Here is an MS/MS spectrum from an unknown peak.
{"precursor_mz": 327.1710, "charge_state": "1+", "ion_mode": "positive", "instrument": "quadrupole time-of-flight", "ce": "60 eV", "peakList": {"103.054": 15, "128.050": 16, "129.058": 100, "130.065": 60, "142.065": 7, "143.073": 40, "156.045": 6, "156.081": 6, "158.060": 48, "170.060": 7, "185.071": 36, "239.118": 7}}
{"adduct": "[M+H]+", "neutral_mass": "326.1630", "precursor_ion": "C19H23N2O3+", "fragments": "158.060 C10H8NO+; 130.065 C9H8N+; 129.058 C9H7N+", "formula": "C19H22N2O3", "rdbe": "10", "groups": "carboxylic acid; amide; benzene ring; pyridine; piperidine", "smiles": "CC(C)(C(=O)O)C1CCCN(C(=O)c2cccc3cnccc23)C1"}
